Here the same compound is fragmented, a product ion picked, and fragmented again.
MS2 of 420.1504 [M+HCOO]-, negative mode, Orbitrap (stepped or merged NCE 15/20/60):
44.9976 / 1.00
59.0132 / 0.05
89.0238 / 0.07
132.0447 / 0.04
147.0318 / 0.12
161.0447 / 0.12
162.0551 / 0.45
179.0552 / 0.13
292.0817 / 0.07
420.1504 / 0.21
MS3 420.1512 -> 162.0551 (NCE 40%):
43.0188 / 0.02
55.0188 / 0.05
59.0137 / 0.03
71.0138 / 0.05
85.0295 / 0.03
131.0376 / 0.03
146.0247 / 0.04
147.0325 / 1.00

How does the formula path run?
C17H26NO11- -(C8H18O9)-> C9H8NO2-
Provide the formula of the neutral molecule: C16H25NO9
Predicted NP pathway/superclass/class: Amino acids and Peptides; Amino acid glycosides; Cyanogenic glycosides
Give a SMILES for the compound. C1(CO)OC(OC2CC(OC)C(OC)C(O)C2=CC#N)C(O)C(O)C1O
State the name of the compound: Simmondsin
